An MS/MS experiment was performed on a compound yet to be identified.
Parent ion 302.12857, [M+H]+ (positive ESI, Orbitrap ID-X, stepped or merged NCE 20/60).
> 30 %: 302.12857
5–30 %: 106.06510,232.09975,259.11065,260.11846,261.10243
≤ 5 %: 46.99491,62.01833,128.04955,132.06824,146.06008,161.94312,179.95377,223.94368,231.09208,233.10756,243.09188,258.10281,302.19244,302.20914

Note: [M+H]+ assumed; M = 302.12857 - 1.0073 = 301.1213 Da.
The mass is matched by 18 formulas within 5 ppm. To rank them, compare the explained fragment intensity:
C19H15N3O -0.7 ppm, 90%
C9H13F2N9O +0.6 ppm, 89%
C8H20FN5O4S -2.4 ppm, 85%
C11H16F5N3O -0.2 ppm, 80%
C12H12FN9 +4.4 ppm, 76%
Equal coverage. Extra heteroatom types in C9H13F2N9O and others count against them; C19H15N3O stands (-0.7 ppm, RDBE 14).
Product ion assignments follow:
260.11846 C17H14N3+, loss of ketene (C2H2O)
243.09188 C17H11N2+, loss of C2H5NO
106.06510 C7H8N+, loss of C12H8N2O
Portions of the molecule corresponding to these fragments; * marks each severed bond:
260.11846 *Nc1ccc(-c2cn3ccc4ccccc4c3n2)cc1
243.09188 *c1ccc(-c2cn3ccc4ccccc4c3n2)cc1
The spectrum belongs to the C19H15N3O compound c12ccccc1c1nc(-c3ccc(NC(C)=O)cc3)cn1cc2.
